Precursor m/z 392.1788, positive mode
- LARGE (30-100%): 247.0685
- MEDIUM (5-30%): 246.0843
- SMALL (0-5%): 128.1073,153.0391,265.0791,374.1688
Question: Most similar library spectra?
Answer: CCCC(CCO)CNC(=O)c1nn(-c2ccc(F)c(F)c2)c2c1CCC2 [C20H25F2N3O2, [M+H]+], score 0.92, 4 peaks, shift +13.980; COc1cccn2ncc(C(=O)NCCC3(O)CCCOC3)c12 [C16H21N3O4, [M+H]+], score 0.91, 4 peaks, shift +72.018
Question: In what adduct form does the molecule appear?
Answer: [M+H]+
Question: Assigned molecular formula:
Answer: C20H23F2N3O3
Question: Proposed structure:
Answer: O=C(NC(CO)C1CCOCC1)c1nn(-c2cccc(F)c2F)c2c1CCC2
Question: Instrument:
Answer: Bruker timsTOF Pro 2
Question: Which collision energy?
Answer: 40 eV
Question: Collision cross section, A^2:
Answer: 195.5
